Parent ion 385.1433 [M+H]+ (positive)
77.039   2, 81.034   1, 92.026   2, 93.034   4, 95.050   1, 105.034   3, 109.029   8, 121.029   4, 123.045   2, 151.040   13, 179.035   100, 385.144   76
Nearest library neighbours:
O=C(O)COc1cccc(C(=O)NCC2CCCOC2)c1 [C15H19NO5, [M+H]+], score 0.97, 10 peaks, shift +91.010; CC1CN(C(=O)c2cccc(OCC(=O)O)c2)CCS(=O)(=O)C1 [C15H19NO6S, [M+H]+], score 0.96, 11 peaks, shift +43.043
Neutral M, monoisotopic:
384.1355
Formulas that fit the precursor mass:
C17H24N2O6S (+1.3 ppm), C10H22ClFN10OS (-2.9 ppm), C9H20F4N6O6 (-5.3 ppm), C15H19ClF2N8 (-7.6 ppm); 128 CHNOPSFCl formulas within 10 ppm
What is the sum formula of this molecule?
C17H24N2O6S
Determine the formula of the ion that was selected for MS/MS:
C17H25N2O6S+
Which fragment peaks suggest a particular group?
105.034 = benzoyl; 77.039 = phenyl
From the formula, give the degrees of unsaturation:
7
Moieties:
carboxylic acid, amide, sulfonamide, benzene ring, piperidine
Can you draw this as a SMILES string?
CN(CC1CCCN(C(=O)c2cccc(OCC(=O)O)c2)C1)S(C)(=O)=O
Instrument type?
Bruker timsTOF Pro 2
Energy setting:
20/40/60 eV combined
Collision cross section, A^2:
185.8
